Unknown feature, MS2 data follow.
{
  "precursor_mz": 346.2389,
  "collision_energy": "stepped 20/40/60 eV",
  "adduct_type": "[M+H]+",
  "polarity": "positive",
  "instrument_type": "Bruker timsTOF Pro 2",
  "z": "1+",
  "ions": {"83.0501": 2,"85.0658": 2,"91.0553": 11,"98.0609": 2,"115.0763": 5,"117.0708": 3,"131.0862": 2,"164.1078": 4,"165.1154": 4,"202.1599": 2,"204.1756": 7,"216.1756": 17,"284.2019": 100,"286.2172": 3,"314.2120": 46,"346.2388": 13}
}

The [M+H]+ assignment implies a neutral mass of 346.2389 - 1.0073 = 345.2316 Da.
Even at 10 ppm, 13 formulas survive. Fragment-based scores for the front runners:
C18H32FNO4 +0.3 ppm, 83%
C21H31NO3 +3.6 ppm, 100%
C15H32N5O2P +6.6 ppm, 88%
C14H28FN7O2 +8.0 ppm, 97%
Fragment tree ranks C21H31NO3 first (+3.6 ppm, RDBE 7).
Candidate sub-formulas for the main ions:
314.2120 C20H28NO2+, loss of methanol (CH4O)
284.2019 C19H26NO+, loss of C2H6O2
216.1756 C15H22N+, loss of C6H10O3
204.1756 C14H22N+, loss of C7H10O3
91.0553 C7H7+, loss of C14H25NO3; benzyl/tropylium
Parts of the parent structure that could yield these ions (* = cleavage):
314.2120 *C1(C(=O)N2CCCC(CCCc3ccccc3)C2)CCOCC1
204.1756 *N1CCCC(CCCc2ccccc2)C1
91.0553 *Cc1ccccc1
Result: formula C21H31NO3, SMILES O(C)C1(C(=O)N2CCCC(CCCc3ccccc3)C2)CCOCC1
